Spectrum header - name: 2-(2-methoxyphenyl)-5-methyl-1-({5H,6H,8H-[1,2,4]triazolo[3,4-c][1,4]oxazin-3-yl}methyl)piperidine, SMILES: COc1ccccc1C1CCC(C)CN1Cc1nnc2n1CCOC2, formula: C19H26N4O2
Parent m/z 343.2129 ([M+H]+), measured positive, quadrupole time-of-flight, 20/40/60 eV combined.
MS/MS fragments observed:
343.213;10 218.154;100 126.067;4 121.065;18 91.055;12
Collision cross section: 181.2
